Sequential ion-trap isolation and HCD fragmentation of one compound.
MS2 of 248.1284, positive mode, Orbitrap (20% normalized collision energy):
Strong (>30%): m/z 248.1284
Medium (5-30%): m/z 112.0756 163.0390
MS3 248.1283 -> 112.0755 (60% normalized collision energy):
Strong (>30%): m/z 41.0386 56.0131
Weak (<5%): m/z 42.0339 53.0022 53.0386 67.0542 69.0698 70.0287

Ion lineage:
C14H18NO3+ -(C8H8O2)-> C6H10NO+
1. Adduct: [M+H]+
2. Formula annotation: C14H17NO3
3. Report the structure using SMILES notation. O=C(c1ccc2c(c1)OCCO2)N1CCCCC1
